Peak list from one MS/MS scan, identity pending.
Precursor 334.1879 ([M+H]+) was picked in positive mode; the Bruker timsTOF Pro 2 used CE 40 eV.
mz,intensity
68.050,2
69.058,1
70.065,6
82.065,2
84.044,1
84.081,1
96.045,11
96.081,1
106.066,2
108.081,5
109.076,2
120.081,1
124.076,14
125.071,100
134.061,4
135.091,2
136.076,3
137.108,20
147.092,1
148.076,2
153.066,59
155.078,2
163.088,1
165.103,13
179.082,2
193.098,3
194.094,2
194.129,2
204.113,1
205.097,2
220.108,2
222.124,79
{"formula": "C16H23N5O3", "smiles": "CC(C)c1nc(C2CCCN2Cc2cc(=O)n(C)c(=O)n2C)no1"}
